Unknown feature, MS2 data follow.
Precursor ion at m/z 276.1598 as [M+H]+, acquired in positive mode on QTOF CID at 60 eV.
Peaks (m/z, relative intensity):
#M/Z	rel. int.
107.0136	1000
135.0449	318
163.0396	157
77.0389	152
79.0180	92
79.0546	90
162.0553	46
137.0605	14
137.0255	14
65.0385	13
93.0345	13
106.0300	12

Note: [M+H]+ assumed; M = 276.1598 - 1.0073 = 275.1525 Da.
The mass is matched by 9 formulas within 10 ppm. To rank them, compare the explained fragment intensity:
C16H21NO3 +1.4 ppm, 100%
C11H22ClN5O +4.5 ppm, 85%
C9H21N7OS -1.1 ppm, 47%
C10H22N5O2P +5.1 ppm, 30%
C9H18FN7O2 +7.0 ppm, 28%
The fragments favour C16H21NO3 (+1.4 ppm; RDBE 7).
So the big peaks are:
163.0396 C9H7O3+, loss of C7H15N
162.0553 C9H8NO2+, loss of C7H14O
135.0449 C8H7O2+, loss of C8H15NO
107.0136 C6H3O2+, loss of C10H19NO
79.0546 C6H7+, loss of C10H15NO3
79.0180 C5H3O+, loss of C11H19NO2
77.0389 C6H5+, loss of C10H17NO3; phenyl
Here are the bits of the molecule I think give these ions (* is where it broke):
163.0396 *C(=O)c1ccc2c(c1)OCCO2
135.0449 *c1ccc2c(c1)OCCO2
In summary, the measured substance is CCCN(CC1CC1)C(=O)c1ccc2c(c1)OCCO2, of composition C16H21NO3.
